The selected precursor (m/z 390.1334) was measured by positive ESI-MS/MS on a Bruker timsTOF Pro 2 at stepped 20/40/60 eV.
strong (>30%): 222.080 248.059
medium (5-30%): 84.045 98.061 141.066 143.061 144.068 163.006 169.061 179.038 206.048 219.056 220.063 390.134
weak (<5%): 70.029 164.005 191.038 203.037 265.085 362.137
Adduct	[M+H]+
Formula	C18H20ClN5O3
Groups	imide; aniline nitrogen; nitrile; urea; benzene ring; piperazine; aryl chloride
Smiles	N1(C)C(=O)CCC(NC(=O)N2CCN(c3ccc(C#N)cc3Cl)CC2)C1=O
